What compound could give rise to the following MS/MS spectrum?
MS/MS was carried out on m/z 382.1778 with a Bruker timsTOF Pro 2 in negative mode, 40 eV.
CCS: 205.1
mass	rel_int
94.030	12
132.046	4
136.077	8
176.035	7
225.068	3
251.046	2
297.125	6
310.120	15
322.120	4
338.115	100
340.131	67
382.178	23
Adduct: [M-H]-
Formula: C21H25N3O4
Name: N-[4-methyl-3-(morpholine-4-carbonyl)phenyl]-6-(propan-2-yloxy)pyridine-3-carboxamide
Smiles: Cc1ccc(NC(=O)c2ccc(OC(C)C)nc2)cc1C(=O)N1CCOCC1
